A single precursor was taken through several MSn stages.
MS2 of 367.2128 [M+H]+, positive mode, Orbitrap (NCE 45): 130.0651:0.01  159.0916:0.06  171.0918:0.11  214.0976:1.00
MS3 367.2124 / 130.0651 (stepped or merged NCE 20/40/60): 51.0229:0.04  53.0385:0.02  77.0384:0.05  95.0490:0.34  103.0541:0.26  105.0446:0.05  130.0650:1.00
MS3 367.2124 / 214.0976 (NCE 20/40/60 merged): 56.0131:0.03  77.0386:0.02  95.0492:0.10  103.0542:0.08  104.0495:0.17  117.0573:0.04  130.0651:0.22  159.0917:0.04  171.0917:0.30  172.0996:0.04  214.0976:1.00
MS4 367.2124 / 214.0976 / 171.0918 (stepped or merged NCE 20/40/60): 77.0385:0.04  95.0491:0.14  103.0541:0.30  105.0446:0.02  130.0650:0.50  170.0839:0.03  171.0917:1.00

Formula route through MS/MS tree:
C21H27N4O2+, minus C12H19N3O2 gives C9H8N+
C21H27N4O2+, minus C9H15NO gives C12H12N3O+, minus CHNO gives C11H11N2+
- State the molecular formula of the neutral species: C21H26N4O2
- Elucidated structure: COC1C2CC3CN(C(=O)NCc4cnc(C)n4-c4ccccc4)C1C3C2
